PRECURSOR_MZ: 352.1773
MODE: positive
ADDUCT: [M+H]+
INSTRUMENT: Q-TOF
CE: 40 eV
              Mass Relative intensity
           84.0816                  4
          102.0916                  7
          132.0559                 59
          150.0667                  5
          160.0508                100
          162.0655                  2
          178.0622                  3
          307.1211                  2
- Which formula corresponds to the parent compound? C19H21N5O2
- Structure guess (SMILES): CN(C)CC1CN(C(=O)c2ccnc3c2ncn3C)c2ccccc2O1
